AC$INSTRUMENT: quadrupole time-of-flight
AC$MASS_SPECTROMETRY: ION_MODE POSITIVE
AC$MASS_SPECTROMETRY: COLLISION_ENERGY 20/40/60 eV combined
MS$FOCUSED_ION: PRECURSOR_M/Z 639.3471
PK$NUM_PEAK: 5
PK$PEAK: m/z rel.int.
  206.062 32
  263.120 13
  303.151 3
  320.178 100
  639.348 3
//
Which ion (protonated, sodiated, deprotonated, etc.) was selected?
[2M+H]+
Candidate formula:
C17H22FN3O2
Can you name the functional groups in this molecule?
amide; lactam; secondary amine; benzene ring; piperazine; aryl fluoride
Enter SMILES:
CC1CN(C(=O)c2cc(N3CCCC3=O)ccc2F)CC(C)N1
What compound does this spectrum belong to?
1-[3-(3,5-dimethylpiperazine-1-carbonyl)-4-fluorophenyl]pyrrolidin-2-one
